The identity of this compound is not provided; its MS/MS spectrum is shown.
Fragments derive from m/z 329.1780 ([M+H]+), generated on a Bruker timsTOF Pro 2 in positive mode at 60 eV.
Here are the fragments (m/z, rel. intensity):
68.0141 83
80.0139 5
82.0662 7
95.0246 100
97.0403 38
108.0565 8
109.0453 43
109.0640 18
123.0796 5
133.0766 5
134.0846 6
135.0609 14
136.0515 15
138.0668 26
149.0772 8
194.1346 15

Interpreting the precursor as [M+H]+ gives M = 329.1780 - 1.0073, i.e. 328.1707 Da.
Mass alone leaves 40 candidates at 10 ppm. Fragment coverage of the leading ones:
C15H22F2N4O2 -1.1 ppm, 100%
C18H21FN4O +2.4 ppm, 100%
C13H24N6O2S +7.9 ppm, 84%
C15H25FN4OS -7.9 ppm, 100%
Both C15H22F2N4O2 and C18H21FN4O rationalize the MS/MS pattern to the same extent, and the correct formula is C18H21FN4O (+2.4 ppm, RDBE 10).
How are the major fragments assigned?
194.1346 C12H17FN+, loss of C6H5N3O
149.0772 C10H10F+, loss of C8H12N4O
138.0668 C6H8N3O+, loss of C12H14FN
136.0515 C6H6N3O+, loss of C12H16FN
135.0609 C9H8F+, loss of C9H14N4O
109.0640 C7H9O+, loss of C11H13FN4
109.0453 C7H6F+, loss of C11H16N4O; fluorobenzyl
82.0662 C5H8N+, loss of C13H14FN3O
68.0141 C3H2NO+, loss of C15H20FN3
Which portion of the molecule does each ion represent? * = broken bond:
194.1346 *N1CCC(Cc2cccc(F)c2)CC1
138.0668 *C(=O)c1cnc(C)nc1N
136.0515 *C(=O)c1cnc(C)nc1N
109.0453 *Cc1cccc(F)c1
Match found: C18H21FN4O / Cc1ncc(C(=O)N2CCC(Cc3cccc(F)c3)CC2)c(N)n1
